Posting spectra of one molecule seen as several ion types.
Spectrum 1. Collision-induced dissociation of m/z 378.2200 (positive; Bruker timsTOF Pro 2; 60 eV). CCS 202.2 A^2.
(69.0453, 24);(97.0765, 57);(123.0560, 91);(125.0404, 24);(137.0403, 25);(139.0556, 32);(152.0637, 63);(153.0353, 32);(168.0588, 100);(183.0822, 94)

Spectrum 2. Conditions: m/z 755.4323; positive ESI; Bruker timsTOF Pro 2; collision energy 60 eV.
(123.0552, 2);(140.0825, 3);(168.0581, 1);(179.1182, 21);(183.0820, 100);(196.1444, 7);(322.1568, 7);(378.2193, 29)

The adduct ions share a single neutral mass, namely 377.2127 from 378.2200 as [M+H]+; 377.2125 from 755.4323 as [2M+H]+.
Question: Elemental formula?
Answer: C20H28FN3O3
Question: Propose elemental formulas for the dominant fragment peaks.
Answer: from the [2M+H]+ precursor, 378.2193 C20H29FN3O3+; 196.1444 C10H18N3O+; 183.0820 C10H12FO2+; 179.1182 C10H15N2O+
Question: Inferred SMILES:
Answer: c1(C(C)NC(=O)c2cnn(CC(C)C)c2CC)cc(OC)c(OC)cc1F
